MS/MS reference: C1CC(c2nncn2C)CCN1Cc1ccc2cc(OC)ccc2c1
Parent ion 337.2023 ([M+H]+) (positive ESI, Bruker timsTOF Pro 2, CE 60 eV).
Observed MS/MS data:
strong (>30%): 128.0624 171.0808
medium (5-30%): 156.0574
weak (<5%): 115.0547 127.0547 141.0701
